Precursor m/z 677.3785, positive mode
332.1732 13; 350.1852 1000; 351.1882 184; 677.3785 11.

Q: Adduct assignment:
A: [2M+Na]+
Q: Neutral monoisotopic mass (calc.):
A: 327.1947
Q: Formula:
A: C19H25N3O2
Q: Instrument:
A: Bruker timsTOF Pro 2
Q: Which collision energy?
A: stepped 20/40/60 eV
Q: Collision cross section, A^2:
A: 267.0
